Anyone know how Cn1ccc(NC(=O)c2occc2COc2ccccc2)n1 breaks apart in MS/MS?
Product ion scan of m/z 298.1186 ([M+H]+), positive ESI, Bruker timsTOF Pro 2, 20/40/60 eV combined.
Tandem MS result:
mz  I(rel)  Annotation
108.0564  96  C5H6N3+
124.0513  192  C5H6N3O+
136.0513  485
176.0828  64  C9H10N3O+
186.0673  53  C10H8N3O+
204.0781  999  C10H10N3O2+
280.1092  45  C16H14N3O2+
298.1193  37  C16H16N3O3+
Ion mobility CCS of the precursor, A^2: 166.9
